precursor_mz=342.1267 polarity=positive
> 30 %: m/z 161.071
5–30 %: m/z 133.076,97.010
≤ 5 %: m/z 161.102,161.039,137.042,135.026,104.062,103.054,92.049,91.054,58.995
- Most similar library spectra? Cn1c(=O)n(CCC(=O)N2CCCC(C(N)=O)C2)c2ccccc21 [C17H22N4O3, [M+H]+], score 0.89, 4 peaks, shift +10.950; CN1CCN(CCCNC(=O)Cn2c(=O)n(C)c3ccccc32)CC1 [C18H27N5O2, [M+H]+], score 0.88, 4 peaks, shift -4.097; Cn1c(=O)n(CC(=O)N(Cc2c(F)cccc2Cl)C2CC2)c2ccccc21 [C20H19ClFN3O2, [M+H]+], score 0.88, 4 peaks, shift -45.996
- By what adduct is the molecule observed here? [M+H]+
- Formula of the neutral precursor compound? C18H19N3O2S
- Which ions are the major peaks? 161.071 C9H9N2O+; 137.042 C8H9S+; 133.076 C8H9N2+; 97.010 C5H5S+; 92.049 C6H6N+
- Calculate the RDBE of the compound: 11
- Suggested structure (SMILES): Cn1c(=O)n(CC(=O)N2CCCC2c2ccsc2)c2ccccc21
- MS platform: Orbitrap ID-X
- CE: NCE 60%
